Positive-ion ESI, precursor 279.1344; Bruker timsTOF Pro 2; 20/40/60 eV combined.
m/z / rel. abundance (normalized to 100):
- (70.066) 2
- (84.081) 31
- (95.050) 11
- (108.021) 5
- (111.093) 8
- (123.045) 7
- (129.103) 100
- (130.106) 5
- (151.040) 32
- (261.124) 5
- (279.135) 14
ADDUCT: [M+H]+
FORMULA: C14H18N2O4
PRECURSOR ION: C14H19N2O4+
FRAGMENTS: 151.040 C8H7O3+, 129.103 C6H13N2O+, 84.081 C5H10N+
SMILES: O(C)c1ccc(O)c(C(=O)NC2CCCN(C)C2=O)c1
